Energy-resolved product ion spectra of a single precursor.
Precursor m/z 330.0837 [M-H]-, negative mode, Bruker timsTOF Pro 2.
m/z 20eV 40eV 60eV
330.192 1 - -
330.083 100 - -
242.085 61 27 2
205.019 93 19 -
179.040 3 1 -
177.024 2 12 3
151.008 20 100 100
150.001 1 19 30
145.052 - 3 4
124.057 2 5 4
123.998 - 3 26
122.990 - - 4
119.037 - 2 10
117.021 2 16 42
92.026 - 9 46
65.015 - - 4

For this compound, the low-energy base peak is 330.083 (C15H13FN5OS-) and the high-energy base peak is 151.008 (C5H3N4S-).
formula	C15H14FN5OS
smiles	Cc1ccc(F)cc1NC(=O)C(C)Sc1ncnc2[nH]cnc12
